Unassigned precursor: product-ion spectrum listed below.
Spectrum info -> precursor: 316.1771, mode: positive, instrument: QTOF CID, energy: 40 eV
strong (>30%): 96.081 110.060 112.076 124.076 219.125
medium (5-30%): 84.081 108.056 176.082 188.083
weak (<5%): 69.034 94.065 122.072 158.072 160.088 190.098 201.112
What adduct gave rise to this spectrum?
[M+H]+
Formula:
C16H21N5O2
Give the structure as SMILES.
Cc1nc(CN2CCC(C(=O)Nc3ncccn3)CC2)oc1C
